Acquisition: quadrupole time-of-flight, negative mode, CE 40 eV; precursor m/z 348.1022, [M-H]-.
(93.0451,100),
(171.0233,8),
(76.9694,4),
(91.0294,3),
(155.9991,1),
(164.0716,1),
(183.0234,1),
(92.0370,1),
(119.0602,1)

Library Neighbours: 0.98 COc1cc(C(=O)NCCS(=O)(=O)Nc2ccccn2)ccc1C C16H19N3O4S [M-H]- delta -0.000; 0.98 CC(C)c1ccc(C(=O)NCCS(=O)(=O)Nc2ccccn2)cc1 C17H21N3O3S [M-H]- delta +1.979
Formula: C16H19N3O4S
Fragments: 171.0233 C6H7N2O2S-; 93.0451 C5H5N2-; 76.9694 CHO2S-
Groups: amide; sulfonamide; benzene ring; pyridine
Smiles: CCOc1ccc(C(=O)NCCS(=O)(=O)Nc2ccccn2)cc1
